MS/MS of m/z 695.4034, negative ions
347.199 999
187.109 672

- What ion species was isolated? [2M-H]-
- Computed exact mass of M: 348.2049
- Which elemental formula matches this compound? C19H28N2O4
- Any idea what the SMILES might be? Cc1cc(C)c(CC(=O)N2CCOC(CN(C)CC(=O)O)C2)c(C)c1
- Which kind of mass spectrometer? Bruker timsTOF Pro 2
- Collision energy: stepped 20/40/60 eV
- CCS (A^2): 259.9
